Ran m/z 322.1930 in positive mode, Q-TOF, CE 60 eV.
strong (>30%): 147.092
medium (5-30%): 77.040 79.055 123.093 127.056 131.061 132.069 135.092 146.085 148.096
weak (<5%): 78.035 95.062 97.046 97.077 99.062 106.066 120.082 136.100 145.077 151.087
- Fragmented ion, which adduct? [M+H]+
- what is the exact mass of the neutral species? 321.1853
- Precursor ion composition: C17H25FN3O2+
- Give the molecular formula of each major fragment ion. 135.092 C8H11N2+, 132.069 C8H8N2+, 127.056 C7H8FO+, 99.062 C6H8F+, 97.077 C5H9N2+, 97.046 C6H6F+
- Any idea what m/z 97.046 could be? C6H6F+
- Determine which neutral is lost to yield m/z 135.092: C9H14FNO2
- State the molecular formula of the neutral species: C17H24FN3O2
- What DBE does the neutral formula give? 7
- Notes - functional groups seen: amide, methoxy, pyrrolidine, imidazole
- Annotated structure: COC1CC(c2nc(C)c(C)[nH]2)N(C(=O)C(F)=C2CCCC2)C1
